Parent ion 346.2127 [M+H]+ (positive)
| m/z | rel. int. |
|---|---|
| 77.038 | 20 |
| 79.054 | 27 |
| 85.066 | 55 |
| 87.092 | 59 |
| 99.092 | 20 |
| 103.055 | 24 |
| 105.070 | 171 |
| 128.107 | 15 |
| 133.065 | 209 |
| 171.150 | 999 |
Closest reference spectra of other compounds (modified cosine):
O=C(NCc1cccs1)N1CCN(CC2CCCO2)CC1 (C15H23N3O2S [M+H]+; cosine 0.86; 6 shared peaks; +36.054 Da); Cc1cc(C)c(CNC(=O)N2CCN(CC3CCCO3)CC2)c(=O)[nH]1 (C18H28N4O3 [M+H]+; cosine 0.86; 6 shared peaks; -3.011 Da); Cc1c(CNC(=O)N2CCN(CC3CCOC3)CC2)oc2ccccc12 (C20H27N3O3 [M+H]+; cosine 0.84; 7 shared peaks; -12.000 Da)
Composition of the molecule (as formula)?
C19H27N3O3
Assign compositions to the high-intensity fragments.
171.150 C9H19N2O+, 133.065 C9H9O+, 105.070 C8H9+, 87.092 C4H11N2+, 85.066 C5H9O+
Product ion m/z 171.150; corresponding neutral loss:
C10H9NO2
SMILES:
O=C(NC1CCOc2ccccc21)N1CCN(CC2CCCO2)CC1
Which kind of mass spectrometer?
Bruker timsTOF Pro 2
Which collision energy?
stepped 20/40/60 eV
Collision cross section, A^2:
188.3
